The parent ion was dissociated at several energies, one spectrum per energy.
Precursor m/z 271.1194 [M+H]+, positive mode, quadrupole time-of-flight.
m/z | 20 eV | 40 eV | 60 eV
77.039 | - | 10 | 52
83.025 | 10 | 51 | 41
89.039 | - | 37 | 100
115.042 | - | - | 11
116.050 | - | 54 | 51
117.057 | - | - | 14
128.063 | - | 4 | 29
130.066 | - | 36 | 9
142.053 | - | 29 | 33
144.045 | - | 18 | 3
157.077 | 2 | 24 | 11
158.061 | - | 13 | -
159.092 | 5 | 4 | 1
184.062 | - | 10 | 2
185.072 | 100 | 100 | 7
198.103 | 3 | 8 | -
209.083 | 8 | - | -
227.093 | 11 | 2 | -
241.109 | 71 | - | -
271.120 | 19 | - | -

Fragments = 241.109 C13H13N4O+; 227.093 C12H11N4O+; 157.077 C10H9N2+; 142.053 C9H6N2+; 83.025 C3H3N2O+; 77.039 C6H5+
Formula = C14H14N4O2
Smiles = COCc1noc(-c2cc(C)n(-c3ccccc3)n2)n1
